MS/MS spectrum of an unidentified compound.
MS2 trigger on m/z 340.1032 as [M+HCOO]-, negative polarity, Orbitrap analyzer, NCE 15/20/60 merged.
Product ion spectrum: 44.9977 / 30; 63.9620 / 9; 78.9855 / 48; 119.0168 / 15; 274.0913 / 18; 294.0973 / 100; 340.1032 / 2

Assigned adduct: [M+HCOO]-. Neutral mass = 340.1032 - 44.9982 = 295.1050 Da.
12 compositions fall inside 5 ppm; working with C12H19F2NO3S (-1.3 ppm; RDBE 3).
The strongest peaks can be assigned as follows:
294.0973 C12H18F2NO3S-, loss of formic acid from the adduct (CH2O2)
274.0913 C12H17FNO3S-, loss of CH3FO2
119.0168 C4H7O2S-, loss of C9H13F2NO3
78.9855 CH3O2S-, loss of C12H17F2NO3
63.9620 O2S-, loss of C13H20F2NO3
Formula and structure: C12H19F2NO3S; CS(=O)(=O)C1(CNC(=O)C2CCCC(F)(F)C2)CC1
